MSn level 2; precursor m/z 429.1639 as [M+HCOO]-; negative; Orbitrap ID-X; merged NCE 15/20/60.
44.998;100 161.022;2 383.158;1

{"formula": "C19H23F3N2O3"}
